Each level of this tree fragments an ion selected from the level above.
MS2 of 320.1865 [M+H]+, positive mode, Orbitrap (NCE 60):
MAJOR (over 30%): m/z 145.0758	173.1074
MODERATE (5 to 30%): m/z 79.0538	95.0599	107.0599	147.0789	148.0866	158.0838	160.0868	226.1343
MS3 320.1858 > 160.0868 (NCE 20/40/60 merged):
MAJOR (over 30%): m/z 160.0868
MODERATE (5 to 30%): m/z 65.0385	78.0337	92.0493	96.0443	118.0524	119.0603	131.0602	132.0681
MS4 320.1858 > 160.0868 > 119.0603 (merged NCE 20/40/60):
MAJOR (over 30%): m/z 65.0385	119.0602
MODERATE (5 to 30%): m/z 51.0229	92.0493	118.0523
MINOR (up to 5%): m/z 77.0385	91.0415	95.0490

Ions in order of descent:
C19H22N5+ -(C10H12N2)-> C9H10N3+ -(C2H3N)-> C7H7N2+
Question: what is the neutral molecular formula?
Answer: C19H21N5
Question: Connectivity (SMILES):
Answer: Cn1c(N2CCC3CN(c4ccccn4)CC32)nc2ccccc21
Question: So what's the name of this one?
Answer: 1-methyl-2-[5-(pyridin-2-yl)-octahydropyrrolo[2,3-c]pyrrol-1-yl]-1H-1,3-benzodiazole
